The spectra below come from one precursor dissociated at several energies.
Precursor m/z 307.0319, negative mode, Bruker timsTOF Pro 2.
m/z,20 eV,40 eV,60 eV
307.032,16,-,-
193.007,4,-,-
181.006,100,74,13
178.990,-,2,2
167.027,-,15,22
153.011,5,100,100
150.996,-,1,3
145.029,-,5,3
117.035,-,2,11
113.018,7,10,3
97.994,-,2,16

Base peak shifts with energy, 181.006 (C9H6ClO2-) first, then 153.011 (C8H6ClO-) at the top of the ramp.
How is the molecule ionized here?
[M-H]-
Neutral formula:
C14H13ClN2O2S
Structure, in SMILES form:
Cc1cnc(NC(=O)C2COc3ccc(Cl)cc3C2)s1
